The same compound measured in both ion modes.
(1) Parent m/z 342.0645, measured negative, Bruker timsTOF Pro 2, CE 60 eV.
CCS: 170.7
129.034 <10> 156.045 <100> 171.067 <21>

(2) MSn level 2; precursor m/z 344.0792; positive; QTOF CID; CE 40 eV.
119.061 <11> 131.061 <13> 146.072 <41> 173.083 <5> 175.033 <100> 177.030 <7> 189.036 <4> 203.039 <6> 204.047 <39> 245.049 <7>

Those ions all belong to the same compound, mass 343.0718 from 342.0645 as [M-H]-; 343.0719 from 344.0792 as [M+H]+.
Q: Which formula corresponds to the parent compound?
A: C13H12F3N5OS
Q: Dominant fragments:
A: from the [M-H]- precursor, 171.067 C9H7N4-
Q: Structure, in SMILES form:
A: Cn1c2ccccc2n2c(SCC(=O)NCC(F)(F)F)nnc12
